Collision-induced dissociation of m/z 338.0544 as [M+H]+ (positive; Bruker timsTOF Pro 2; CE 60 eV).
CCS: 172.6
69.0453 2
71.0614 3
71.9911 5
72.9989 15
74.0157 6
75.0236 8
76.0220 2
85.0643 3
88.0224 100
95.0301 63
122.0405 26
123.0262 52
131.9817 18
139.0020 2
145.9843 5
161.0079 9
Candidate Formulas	C13H4FN9O2 (-0.2 ppm), C13H12FN5OS2 (+1.2 ppm), C12H14ClF2N3O2S (+2.3 ppm), C8H4F5N9O (+3.6 ppm), C8H18F2N3O3PS2 (-7.1 ppm); 102 CHNOPSFCl formulas within 10 ppm
Formula	C13H12FN5OS2
Smiles	CN(C)c1nnc(SCc2noc(-c3ccc(F)cc3)n2)s1
